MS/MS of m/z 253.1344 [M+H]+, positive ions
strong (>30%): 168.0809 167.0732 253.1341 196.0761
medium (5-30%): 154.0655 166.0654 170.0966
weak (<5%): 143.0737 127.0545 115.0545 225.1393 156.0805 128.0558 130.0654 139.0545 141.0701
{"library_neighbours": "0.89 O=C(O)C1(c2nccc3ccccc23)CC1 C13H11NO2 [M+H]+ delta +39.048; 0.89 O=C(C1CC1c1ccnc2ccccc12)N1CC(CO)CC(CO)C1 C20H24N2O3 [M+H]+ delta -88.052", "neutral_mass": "252.1263", "formula": "C16H16N2O", "fragments": "196.0761 C13H10NO+, 168.0809 C12H10N+, 167.0732 C12H9N+, 166.0654 C12H8N+, 154.0655 C11H8N+", "smiles": "O=C(NC1CC1)C1CC1c1ccnc2ccccc12", "instrument": "Bruker timsTOF Pro 2", "collision_energy": "stepped 20/40/60 eV", "ccs": "163.9"}
